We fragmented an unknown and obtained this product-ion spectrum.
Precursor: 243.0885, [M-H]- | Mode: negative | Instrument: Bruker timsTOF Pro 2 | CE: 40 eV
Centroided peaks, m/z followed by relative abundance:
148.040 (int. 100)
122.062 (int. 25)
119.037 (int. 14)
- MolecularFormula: C12H12N4O2
- Structure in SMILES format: Cc1cccc(NC(=O)c2nccnc2N)c1O
